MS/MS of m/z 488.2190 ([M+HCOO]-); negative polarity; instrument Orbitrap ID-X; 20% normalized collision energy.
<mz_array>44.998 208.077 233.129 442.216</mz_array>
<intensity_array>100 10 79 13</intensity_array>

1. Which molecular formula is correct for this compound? C27H29N3O3
2. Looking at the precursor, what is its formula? C28H30N3O5-
3. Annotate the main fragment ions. 233.129 C13H17N2O2-; 208.077 C14H10NO-
4. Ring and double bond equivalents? 15
5. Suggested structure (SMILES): CCOc1ccc(N2CC(CNC(=O)NC(c3ccccc3)c3ccccc3)CC2=O)cc1
